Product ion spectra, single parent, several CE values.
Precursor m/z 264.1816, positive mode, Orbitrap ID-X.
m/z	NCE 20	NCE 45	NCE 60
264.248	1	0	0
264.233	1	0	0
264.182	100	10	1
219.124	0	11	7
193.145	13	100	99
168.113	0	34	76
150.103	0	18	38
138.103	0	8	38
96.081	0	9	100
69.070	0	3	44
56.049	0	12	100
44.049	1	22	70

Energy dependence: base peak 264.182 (C13H22N5O+) at low CE -> 56.049 (C3H6N+) at high CE.
Adduct: [M+H]+
Fragments: 219.124 C11H15N4O+, 193.145 C10H17N4+, 150.103 C8H12N3+, 138.103 C7H12N3+, 69.070 C5H9+, 56.049 C3H6N+, 44.049 C2H6N+
Formula: C13H21N5O
Smiles: CCNC(=O)N1CCn2c(nnc2C2CCCC2)C1
Name: 3-cyclopentyl-N-ethyl-5H,6H,7H,8H-[1,2,4]triazolo[4,3-a]pyrazine-7-carboxamide
